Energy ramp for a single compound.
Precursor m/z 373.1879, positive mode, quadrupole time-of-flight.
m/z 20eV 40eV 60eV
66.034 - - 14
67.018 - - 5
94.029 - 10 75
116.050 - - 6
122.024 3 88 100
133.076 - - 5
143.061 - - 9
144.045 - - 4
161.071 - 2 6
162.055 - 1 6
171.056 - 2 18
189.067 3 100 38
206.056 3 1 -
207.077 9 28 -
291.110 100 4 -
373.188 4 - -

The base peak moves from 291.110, C13H15N4O4+, at the lowest energy to 122.024, C6H4NO2+, at the highest.
ADDUCT	[M+H]+
FRAGMENTS	291.110 C13H15N4O4+, 207.077 C10H11N2O3+, 189.067 C10H9N2O2+, 171.056 C10H7N2O+, 122.024 C6H4NO2+, 94.029 C5H4NO+, 66.034 C4H4N+
FORMULA	C19H24N4O4
SMILES	Cc1nnc(C2CC(O)CN2C(=O)c2ccnc(OC3CCCCC3)c2)o1
